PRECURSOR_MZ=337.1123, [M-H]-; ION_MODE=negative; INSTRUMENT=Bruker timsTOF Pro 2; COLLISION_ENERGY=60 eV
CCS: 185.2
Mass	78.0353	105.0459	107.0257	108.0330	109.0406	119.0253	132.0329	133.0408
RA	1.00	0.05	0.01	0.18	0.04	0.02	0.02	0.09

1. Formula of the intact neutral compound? C15H16F2N4O3
2. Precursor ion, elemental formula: C15H15F2N4O3-
3. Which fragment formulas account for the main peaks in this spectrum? 133.0408 C7H5N2O-, 109.0406 C5H5N2O-, 108.0330 C5H4N2O-, 105.0459 C6H5N2-, 78.0353 C5H4N-
4. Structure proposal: Cc1noc(C2CC2)c1NC(=O)Nc1cccnc1OCC(F)F
